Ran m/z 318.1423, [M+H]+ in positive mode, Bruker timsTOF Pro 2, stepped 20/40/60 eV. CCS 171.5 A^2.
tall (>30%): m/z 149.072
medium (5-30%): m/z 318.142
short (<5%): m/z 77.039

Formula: C17H17F2N3O
Smiles: O=C(c1cc2n(n1)CCCC2)N1CCc2c(F)ccc(F)c2C1
